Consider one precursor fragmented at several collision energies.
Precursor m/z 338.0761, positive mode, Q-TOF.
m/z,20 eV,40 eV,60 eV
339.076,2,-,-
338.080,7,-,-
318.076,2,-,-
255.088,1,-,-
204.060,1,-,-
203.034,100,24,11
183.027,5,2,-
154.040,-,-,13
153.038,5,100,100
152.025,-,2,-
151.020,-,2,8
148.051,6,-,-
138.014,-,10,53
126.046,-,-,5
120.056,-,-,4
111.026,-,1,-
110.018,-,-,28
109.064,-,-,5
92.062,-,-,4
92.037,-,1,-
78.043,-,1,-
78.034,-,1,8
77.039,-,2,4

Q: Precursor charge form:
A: [M+H]+
Q: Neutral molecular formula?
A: C15H13F2N3O2S
Q: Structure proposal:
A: COc1cc(Cn2nc3ccccn3c2=O)ccc1SC(F)F
